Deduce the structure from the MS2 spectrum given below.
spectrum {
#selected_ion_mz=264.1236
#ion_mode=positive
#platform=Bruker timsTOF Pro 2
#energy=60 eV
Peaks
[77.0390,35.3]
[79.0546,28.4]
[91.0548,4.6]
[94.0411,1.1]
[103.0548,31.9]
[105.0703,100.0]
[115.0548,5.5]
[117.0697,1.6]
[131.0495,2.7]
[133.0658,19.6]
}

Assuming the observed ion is [M+H]+, M is 264.1236 - 1.0073 = 263.1163 Da.
15 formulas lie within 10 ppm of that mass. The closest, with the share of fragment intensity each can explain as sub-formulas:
C14H17NO4 +2.1 ppm, 99%
C12H14FN5O -7.3 ppm, 99%
C7H14FN7O3 +8.0 ppm, 99%
Equal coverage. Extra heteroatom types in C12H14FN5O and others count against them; C14H17NO4 stands (+2.1 ppm, RDBE 7).
Peak-by-peak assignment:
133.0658 C9H9O+, loss of C5H9NO3
115.0548 C9H7+, loss of C5H11NO4
105.0703 C8H9+, loss of C6H9NO4
103.0548 C8H7+, loss of C6H11NO4
91.0548 C7H7+, loss of C7H11NO4; benzyl/tropylium
79.0546 C6H7+, loss of C8H11NO4
77.0390 C6H5+, loss of C8H13NO4; phenyl
ID: CC(CNC(=O)C1CCOc2ccccc21)C(=O)O  FORMULA: C14H17NO4
